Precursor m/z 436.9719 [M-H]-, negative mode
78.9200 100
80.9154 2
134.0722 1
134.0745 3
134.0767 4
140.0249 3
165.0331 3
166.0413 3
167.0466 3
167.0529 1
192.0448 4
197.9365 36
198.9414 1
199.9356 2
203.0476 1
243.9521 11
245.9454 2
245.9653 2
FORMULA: C16H12BrFN4O3S
GROUPS: nitrile; sulfonamide; benzene ring; furan; pyrazole; aryl fluoride; aryl bromide
SMILES: Cc1ccc(-c2n[nH]c(NS(=O)(=O)c3cc(Br)c(C#N)cc3F)c2C)o1
INSTRUMENT: Bruker timsTOF Pro 2
COLLISION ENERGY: 60 eV
CCS: 189.8
